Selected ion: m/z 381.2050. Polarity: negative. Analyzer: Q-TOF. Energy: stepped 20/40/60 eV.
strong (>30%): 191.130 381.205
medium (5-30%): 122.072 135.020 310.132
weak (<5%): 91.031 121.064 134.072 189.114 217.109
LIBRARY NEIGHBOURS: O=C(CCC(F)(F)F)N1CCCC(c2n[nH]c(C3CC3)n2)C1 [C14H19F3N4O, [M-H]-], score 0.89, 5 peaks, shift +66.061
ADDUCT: [M-H]-
NEUTRAL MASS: 382.2117
FORMULA: C20H26N6O2
GROUPS: amide, piperidine, pyrrolidine
SMILES: O=C(c1c[nH]c(C(=O)N2CCCC2)c1)N1CCCC(c2n[nH]c(C3CC3)n2)C1
